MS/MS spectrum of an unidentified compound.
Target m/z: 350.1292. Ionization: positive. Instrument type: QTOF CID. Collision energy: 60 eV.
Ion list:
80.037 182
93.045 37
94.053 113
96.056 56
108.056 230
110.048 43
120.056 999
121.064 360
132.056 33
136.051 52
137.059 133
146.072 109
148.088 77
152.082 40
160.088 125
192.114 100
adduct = [M+H]+
neutral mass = 349.1209
precursor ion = C15H20N5O3S+
fragments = 192.114 C10H14N3O+, 160.088 C9H10N3+, 148.088 C8H10N3+, 146.072 C8H8N3+, 120.056 C6H6N3+, 108.056 C5H6N3+, 96.056 C4H6N3+, 80.037 C4H4N2+
formula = C15H19N5O3S
rdbe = 9
groups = methoxy, aniline nitrogen, sulfonamide, pyridine, pyrrolidine, pyrimidine
smiles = COC1CC(CNS(=O)(=O)c2ccncc2)N(c2ccncn2)C1
name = N-{[(2R,4R)-4-methoxy-1-(pyrimidin-4-yl)pyrrolidin-2-yl]methyl}pyridine-4-sulfonamide
